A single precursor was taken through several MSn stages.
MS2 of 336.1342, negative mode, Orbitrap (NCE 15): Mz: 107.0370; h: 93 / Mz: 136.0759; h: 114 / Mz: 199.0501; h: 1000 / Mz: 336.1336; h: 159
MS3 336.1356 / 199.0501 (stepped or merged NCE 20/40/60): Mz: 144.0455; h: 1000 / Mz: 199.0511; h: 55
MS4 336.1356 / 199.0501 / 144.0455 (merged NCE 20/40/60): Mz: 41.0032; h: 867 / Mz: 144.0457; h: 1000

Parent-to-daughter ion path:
C19H18N3O3-, minus C8H11NO gives C11H7N2O2-, minus C2HNO gives C9H6NO-
Adduct: [M-H]-
Formula: C19H19N3O3
Smiles: O(CC)c1ccc(NC(=O)NCc2ccnc(-c3ccco3)c2)cc1
